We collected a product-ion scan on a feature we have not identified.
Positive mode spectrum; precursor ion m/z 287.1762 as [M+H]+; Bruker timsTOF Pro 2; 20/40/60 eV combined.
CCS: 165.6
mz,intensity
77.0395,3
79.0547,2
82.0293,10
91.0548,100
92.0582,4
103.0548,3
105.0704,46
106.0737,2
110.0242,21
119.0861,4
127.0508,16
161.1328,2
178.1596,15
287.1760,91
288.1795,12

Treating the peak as [M+H]+ leaves a neutral of 287.1762 - 1.0073 = 286.1689 Da.
17 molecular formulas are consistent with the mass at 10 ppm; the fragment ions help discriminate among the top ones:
C14H23FN2O3 -1.2 ppm, 91%
C17H22N2O2 +2.8 ppm, 92%
C10H19FN8O +8.2 ppm, 76%
C14H26N2O2S -9.0 ppm, 91%
C12H20F2N6 -9.9 ppm, 72%
Most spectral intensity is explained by C17H22N2O2; it sits at +2.8 ppm with RDBE 8.
Interpretation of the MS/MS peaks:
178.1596 C12H20N+, loss of C5H3NO2
127.0508 C5H7N2O2+, loss of C12H16
119.0861 C9H11+, loss of C8H12N2O2
110.0242 C5H4NO2+, loss of C12H19N
105.0704 C8H9+, loss of C9H14N2O2
91.0548 C7H7+, loss of C10H16N2O2; benzyl/tropylium
82.0293 C4H4NO+, loss of C13H19NO
This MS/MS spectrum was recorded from c1ccc(CC(CNC(=O)Cc2ccon2)C(C)C)cc1, which has the formula C17H22N2O2.
